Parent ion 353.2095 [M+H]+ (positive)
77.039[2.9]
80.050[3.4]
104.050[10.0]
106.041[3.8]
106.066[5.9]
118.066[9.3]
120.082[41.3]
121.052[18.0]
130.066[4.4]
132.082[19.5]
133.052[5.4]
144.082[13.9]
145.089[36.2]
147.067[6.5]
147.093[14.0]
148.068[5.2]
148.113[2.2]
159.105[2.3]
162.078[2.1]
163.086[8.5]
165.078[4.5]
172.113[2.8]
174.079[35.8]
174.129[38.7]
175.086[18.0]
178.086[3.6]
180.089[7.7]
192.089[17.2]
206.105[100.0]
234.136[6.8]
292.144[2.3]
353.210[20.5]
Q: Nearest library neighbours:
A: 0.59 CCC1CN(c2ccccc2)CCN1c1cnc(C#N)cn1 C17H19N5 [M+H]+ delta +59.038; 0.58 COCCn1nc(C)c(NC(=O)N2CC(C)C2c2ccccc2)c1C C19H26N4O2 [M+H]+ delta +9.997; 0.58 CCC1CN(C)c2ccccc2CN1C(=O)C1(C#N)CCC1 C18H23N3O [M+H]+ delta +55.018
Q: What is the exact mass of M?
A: 352.2012
Q: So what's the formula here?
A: C19H24N6O
Q: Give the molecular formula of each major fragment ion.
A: 206.105 C9H12N5O+; 174.129 C12H16N+; 120.082 C8H10N+
Q: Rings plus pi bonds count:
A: 11
Q: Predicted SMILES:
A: CCC1CN(c2ccccc2)CCN1c1cc(COC)nc2ncnn12
Q: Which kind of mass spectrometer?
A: Bruker timsTOF Pro 2
Q: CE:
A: 40 eV
Q: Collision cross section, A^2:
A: 188.7
